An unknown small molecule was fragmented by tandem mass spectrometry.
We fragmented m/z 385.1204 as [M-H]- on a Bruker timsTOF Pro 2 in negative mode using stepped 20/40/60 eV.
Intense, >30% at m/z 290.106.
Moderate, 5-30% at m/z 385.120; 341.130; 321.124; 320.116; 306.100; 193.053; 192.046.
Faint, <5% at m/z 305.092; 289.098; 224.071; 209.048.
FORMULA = C20H19FN2O5
SMILES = COc1ccc(C(=O)N2CCCC2)cc1NC(=O)c1ccc(C(=O)O)cc1F
NAME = 3-fluoro-4-{[2-methoxy-5-(pyrrolidine-1-carbonyl)phenyl]carbamoyl}benzoic acid
